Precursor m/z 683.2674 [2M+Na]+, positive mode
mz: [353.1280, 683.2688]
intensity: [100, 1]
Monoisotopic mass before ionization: 330.1380
State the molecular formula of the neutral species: C18H19FN2O3
MS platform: Bruker timsTOF Pro 2
Energy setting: 20 eV
CCS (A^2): 265.7
